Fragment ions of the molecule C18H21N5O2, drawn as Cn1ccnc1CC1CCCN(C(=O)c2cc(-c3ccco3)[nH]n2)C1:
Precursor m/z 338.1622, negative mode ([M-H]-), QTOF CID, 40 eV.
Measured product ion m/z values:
S (>30%)	338.1619
M (5-30%)	310.1674,242.0931,133.0403,132.0322,202.0620
W (<5%)	92.0130,147.0567,104.0362,214.0992
CCS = 193.1
